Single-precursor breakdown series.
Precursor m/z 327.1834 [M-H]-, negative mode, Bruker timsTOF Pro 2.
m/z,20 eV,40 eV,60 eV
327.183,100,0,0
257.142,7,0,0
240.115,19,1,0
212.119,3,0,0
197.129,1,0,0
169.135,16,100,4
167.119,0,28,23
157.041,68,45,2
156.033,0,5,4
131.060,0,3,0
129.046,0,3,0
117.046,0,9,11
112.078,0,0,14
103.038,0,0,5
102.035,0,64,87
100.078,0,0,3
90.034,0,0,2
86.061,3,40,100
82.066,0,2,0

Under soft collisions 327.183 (C18H23N4O2-) leads; under hard collisions 86.061 (C4H8NO-) leads.
Fragments: 240.115 C14H14N3O-, 169.135 C9H17N2O-, 167.119 C9H15N2O-, 157.041 C9H5N2O-, 117.046 C7H5N2-, 112.078 C6H10NO-, 102.035 C7H4N-, 86.061 C4H8NO-
Formula: C18H24N4O2
Smiles: CC(C)C(=O)NC1CCCN(C(=O)CNc2ccc(C#N)cc2)C1
